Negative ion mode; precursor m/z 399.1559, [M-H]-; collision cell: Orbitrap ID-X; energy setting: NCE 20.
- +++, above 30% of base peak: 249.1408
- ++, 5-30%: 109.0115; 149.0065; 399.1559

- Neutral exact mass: 400.1621
- Based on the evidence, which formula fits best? C22H25FN2O2S
- Major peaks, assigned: 249.1408 C14H18FN2O-, 149.0065 C8H5OS-, 109.0115 C6H5S-
- What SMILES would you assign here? CC1(C(=O)NCc2cccc(F)c2)CCCN(C(=O)CSc2ccccc2)C1
- Which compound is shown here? N-[(3-FLUOROPHENYL)METHYL]-3-METHYL-1-[2-(PHENYLSULFANYL)ACETYL]PIPERIDINE-3-CARBOXAMIDE
